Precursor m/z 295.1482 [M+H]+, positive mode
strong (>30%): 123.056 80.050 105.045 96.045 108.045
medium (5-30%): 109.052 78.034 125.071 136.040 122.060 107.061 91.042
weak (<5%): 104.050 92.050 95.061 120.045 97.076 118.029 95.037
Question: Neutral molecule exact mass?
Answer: 294.1402
Question: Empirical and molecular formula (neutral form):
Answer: C15H22N2O2S
Question: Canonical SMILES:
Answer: CSCC(=O)NCc1ccnc(OC2CCCCC2)c1
Question: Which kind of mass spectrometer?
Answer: Bruker timsTOF Pro 2
Question: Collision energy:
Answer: 60 eV
Question: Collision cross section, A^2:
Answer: 173.0
